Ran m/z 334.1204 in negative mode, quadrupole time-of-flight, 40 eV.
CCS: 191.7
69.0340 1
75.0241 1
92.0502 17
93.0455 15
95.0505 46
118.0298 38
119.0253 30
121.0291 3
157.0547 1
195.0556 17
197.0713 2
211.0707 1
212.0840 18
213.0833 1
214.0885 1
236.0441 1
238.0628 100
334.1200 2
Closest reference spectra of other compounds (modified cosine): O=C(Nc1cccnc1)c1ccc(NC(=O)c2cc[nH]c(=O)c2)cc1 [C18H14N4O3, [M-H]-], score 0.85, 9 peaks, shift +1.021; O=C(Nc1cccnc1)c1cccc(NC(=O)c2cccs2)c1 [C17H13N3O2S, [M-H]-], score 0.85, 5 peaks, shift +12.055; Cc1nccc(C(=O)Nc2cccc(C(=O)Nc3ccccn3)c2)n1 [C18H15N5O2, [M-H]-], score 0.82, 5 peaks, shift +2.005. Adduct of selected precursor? [M-H]-. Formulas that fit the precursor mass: C16H18FN3O4 (-1.4 ppm), C19H17N3O3 (+2.0 ppm), C11H24F2NO6P (-9.7 ppm); 59 CHNOPSFCl formulas within 10 ppm. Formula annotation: C19H17N3O3. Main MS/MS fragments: 238.0628 C13H8N3O2-, 118.0298 C7H4NO-, 95.0505 C6H7O-. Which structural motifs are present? amide; benzene ring; pyridine; furan. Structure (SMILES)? CCc1ccc(C(=O)Nc2ccc(C(=O)Nc3cccnc3)cc2)o1.
